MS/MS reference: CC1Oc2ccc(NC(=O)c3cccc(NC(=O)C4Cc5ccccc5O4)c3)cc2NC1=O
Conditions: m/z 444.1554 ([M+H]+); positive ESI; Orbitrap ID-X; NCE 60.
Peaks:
| m/z | rel. int. | ion |
|---|---|---|
| 91.0539 | 100 | C7H7+ |
| 119.0489 | 47 | C8H7O+ |
| 120.0441 | 54 | C7H6NO+ |
| 132.0441 | 22 | C8H6NO+ |
| 146.0234 | 24 | C8H4NO2+ |
| 147.0438 | 19 | C9H7O2+ |
| 167.0728 | 32 | C12H9N+ |
| 266.0814 | 33 | C16H12NO3+ |
